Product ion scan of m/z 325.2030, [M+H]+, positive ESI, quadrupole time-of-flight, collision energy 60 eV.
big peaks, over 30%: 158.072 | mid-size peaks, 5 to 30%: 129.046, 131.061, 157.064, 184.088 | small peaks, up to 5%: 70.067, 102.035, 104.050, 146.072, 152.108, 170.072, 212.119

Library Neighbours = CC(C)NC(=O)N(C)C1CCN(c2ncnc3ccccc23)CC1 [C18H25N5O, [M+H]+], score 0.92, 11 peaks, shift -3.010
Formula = C19H24N4O
Fragments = 212.119 C13H14N3+, 184.088 C11H10N3+, 158.072 C9H8N3+, 131.061 C8H7N2+, 129.046 C8H5N2+
Groups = amide, benzene ring, piperidine, pyrimidine
Smiles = CN(C(=O)C1CCC1)C1CCN(c2ncnc3ccccc23)CC1
